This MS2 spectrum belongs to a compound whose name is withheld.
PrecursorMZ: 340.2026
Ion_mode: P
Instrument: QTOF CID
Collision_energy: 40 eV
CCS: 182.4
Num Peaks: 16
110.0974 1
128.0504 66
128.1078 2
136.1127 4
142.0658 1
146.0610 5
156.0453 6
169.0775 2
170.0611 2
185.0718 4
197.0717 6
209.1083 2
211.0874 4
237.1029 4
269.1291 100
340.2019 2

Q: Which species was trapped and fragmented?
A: [M+H]+
Q: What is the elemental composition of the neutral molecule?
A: C20H25N3O2
Q: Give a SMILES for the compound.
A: COC1CC(CN2CCCC2)N(C(=O)c2nccc3ccccc23)C1
Q: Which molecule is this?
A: 1-[(2S,4S)-4-methoxy-2-[(pyrrolidin-1-yl)methyl]pyrrolidine-1-carbonyl]isoquinoline
